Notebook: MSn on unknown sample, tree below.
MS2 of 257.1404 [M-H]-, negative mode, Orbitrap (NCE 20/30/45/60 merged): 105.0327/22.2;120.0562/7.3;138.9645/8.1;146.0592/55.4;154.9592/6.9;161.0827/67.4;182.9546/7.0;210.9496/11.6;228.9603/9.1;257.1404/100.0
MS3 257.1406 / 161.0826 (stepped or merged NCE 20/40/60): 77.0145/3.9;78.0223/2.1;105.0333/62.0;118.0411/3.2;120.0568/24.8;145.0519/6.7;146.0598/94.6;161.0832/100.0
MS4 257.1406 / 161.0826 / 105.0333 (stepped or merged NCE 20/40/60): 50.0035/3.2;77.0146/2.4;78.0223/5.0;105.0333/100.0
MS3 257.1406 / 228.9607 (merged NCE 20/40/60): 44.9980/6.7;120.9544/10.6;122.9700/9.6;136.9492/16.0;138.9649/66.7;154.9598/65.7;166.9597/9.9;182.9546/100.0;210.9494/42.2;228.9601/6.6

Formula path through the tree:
C14H17N4O-, minus C6H8O gives C8H9N4-
FORMULA: C14H18N4O
SMILES: Cc1nn(C)c2ncc(NC(=O)C3CC3(C)C)cc12
